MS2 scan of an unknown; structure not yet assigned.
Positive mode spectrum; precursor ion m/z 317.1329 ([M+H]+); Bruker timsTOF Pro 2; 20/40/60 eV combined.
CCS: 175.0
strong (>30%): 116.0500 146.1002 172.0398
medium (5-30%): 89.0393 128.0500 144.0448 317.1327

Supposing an [M+H]+ ion, M works out to 317.1329 - 1.0073 = 316.1256 Da.
formula_candidates=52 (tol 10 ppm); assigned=C17H20N2O2S; error=+3.4 ppm; rdbe=9
Fragment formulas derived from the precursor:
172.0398 C10H6NO2+, loss of C7H15NS
146.1002 C7H16NS+, loss of C10H5NO2
144.0448 C9H6NO+, loss of C8H15NOS
128.0500 C9H6N+, loss of C8H15NO2S
116.0500 C8H6N+, loss of C9H15NO2S
Candidate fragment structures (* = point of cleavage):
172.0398 *C(=O)c1c[nH]c2ccccc2c1=O
146.1002 *N1CCSC(C(C)C)C1
144.0448 *c1c[nH]c2ccccc2c1=O
The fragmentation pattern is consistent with C1(C(C)C)CN(C(=O)c2c[nH]c3ccccc3c2=O)CCS1, formula C17H20N2O2S.
Heads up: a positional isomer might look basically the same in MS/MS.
